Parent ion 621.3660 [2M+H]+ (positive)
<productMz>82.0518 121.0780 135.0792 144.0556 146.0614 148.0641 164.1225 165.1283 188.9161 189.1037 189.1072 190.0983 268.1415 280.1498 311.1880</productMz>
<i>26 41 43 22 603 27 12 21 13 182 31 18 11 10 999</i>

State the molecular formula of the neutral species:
C18H22N4O
Which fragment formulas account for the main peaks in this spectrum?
311.1880 C18H23N4O+, 189.1037 C11H13N2O+, 146.0614 C9H8NO+, 135.0792 C9H11O+, 121.0780 C7H9N2+
Which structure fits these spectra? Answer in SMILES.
COc1ccc(C#N)cc1CN(C)CC1CCc2nccn2C1
Instrument:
Bruker timsTOF Pro 2
Energy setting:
60 eV
CCS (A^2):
241.6
